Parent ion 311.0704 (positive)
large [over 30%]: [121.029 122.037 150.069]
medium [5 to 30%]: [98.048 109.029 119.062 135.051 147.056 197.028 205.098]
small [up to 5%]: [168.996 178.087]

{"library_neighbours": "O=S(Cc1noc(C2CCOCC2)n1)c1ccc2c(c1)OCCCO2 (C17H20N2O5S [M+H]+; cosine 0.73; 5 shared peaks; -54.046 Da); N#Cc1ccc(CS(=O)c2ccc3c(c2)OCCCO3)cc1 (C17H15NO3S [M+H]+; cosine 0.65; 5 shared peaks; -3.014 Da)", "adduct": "[M+H]+", "formula": "C13H14N2O5S", "fragments": "150.069 C9H10O2+, 122.037 C7H6O2+, 121.029 C7H5O2+", "groups": "sulfone, benzene ring", "smiles": "Cc1nc(CS(=O)(=O)c2ccc3c(c2)OCCCO3)no1", "instrument": "Bruker timsTOF Pro 2", "collision_energy": "40 eV", "ccs": "171.8"}
